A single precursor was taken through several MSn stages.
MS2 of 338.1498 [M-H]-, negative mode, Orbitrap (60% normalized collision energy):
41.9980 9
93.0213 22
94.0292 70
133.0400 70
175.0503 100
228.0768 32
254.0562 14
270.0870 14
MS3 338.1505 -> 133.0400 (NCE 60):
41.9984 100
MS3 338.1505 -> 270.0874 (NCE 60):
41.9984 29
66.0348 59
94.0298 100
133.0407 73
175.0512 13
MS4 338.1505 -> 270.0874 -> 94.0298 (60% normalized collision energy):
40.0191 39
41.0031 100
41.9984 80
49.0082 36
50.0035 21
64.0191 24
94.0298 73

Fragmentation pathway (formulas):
C19H20N3O3- -(C12H15NO2)-> C7H5N2O-
C19H20N3O3- -(C5H8)-> C14H12N3O3- -(C9H8N2O2)-> C5H4NO-
Question: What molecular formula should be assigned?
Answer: C19H21N3O3
Question: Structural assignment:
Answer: CC(=O)Nc1cccc(NC(=O)c2ccnc(OC3CCCC3)c2)c1
